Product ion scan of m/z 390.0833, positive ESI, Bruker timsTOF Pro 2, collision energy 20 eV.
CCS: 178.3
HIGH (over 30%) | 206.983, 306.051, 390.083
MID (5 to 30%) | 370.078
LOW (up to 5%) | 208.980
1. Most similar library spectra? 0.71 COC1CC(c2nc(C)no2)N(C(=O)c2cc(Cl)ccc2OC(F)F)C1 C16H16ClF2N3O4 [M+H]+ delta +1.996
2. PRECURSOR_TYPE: [M+H]+
3. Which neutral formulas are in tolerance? C16H15ClF3N3O3 (+1.6 ppm), C15H15F3N3O4P (+2.0 ppm), C18H15NO9 (+3.5 ppm), C19H14ClF2N3O2 (+4.5 ppm), C12H20ClNO11 (+9.1 ppm); 173 CHNOPSFCl formulas within 10 ppm
4. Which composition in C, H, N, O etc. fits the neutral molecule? C16H15ClF3N3O3
5. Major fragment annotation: 370.078 C16H15ClF2N3O3+; 306.051 C13H12ClF3NO2+; 206.983 C8H3ClF3O+
6. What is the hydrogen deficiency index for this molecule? 9
7. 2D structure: COC1CC(c2nc(C)no2)N(C(=O)c2ccc(Cl)cc2C(F)(F)F)C1
